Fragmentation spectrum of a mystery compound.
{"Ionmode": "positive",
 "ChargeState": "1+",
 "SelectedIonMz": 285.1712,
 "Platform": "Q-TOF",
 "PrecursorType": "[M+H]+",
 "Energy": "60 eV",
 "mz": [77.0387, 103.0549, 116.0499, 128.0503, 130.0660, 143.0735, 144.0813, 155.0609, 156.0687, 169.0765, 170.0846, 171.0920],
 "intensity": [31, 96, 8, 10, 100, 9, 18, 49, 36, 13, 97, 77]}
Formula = C16H20N4O
Smiles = c1(C(NC(=O)NCC2CC2)c2ccccc2)nccn1C
